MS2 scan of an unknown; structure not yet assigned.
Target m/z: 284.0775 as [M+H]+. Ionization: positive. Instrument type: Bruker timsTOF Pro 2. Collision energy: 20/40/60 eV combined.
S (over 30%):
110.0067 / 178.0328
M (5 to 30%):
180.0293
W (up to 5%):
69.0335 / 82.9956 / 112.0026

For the [M+H]+ case the neutral comes to 284.0775 - 1.0073 = 283.0702 Da.
32 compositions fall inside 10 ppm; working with C13H17NO2S2 (+0.5 ppm; RDBE 6).
Product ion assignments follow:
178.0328 C9H8NOS+, loss of C4H10OS
110.0067 C5H4NS+, loss of C8H14O2S
Taken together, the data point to 4-[(butane-1-sulfinyl)methyl]-5-methyl-2-(thiophen-3-yl)-1,3-oxazole (C13H17NO2S2; CCCCS(=O)Cc1nc(-c2ccsc2)oc1C).
